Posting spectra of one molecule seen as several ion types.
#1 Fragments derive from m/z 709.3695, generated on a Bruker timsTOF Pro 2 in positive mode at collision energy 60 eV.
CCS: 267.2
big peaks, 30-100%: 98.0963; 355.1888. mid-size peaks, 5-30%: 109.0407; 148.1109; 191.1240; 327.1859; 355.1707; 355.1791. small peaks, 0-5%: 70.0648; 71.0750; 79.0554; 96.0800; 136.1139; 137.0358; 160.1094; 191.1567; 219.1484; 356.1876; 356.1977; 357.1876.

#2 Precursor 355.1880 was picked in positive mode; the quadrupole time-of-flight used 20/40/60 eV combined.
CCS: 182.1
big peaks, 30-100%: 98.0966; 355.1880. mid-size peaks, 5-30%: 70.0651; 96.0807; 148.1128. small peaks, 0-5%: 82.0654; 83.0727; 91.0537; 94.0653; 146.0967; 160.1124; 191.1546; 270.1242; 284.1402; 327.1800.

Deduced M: 354.1811 from 709.3695 as [2M+H]+, 354.1807 from 355.1880 as [M+H]+.
Neutral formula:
C18H22N6O2
Major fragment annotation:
from the [M+H]+ precursor, 98.0966 C6H12N+; 96.0807 C6H10N+; 70.0651 C4H8N+
Predicted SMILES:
CN1CCC(n2nnc3c2CC(c2nc(-c4ccco4)no2)CC3)CC1
